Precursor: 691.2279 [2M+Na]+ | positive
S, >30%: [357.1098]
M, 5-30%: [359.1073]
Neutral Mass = 334.1197
Formula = C16H19ClN4O2
Precursor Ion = C32H38Cl2N8NaO4+
Instrument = Bruker timsTOF Pro 2
Collision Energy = 20 eV
Ccs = 258.4
